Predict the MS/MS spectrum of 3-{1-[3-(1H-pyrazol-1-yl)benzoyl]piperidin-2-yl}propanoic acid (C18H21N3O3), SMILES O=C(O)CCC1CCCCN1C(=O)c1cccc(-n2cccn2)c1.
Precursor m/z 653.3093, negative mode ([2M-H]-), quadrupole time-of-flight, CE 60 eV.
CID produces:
67.029 (4) [C3H3N2-] 116.049 (3) [C8H6N-] 138.090 (3) 143.061 (53) [C9H7N2-] 186.066 (3) [C10H8N3O-] 253.135 (2) [C16H17N2O-] 255.149 (12) 282.161 (100) [C17H20N3O-] 326.151 (92) [C18H20N3O3-]
